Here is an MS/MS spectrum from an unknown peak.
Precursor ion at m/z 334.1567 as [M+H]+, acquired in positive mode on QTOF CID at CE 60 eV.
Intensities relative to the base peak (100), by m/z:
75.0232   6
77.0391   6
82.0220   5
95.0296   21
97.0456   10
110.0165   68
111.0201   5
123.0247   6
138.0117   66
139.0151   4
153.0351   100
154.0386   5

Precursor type [M+H]+; M(neutral) = 334.1567 - 1.0073 = 333.1494 Da.
The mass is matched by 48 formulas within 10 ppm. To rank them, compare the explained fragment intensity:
C17H20FN3O3 +1.7 ppm, 100%
C15H25FNO4P -3.3 ppm, 100%
C14H21F2N3O4 -1.8 ppm, 98%
Result: C17H20FN3O3 (+1.7 ppm, RDBE 9). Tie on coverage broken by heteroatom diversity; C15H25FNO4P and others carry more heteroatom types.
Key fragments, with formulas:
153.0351 C8H6FO2+, loss of C9H15N3O
123.0247 C7H4FO+, loss of C10H17N3O2
97.0456 C6H6F+, loss of C11H15N3O3
95.0296 C6H4F+, loss of C11H17N3O3
82.0220 C5H3F+, loss of C12H18N3O3
77.0391 C6H5+, loss of C11H16FN3O3; phenyl
75.0232 C6H3+, loss of C11H18FN3O3
Substructures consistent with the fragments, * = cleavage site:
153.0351 *C(=O)c1c(F)cccc1OC
123.0247 *c1c(F)cccc1OC
97.0456 *c1cccc(F)c1*
95.0296 *c1cccc(F)c1*
The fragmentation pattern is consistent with COc1cccc(F)c1C(=O)NC1CCC(Cc2nnc(C)o2)C1, formula C17H20FN3O3.
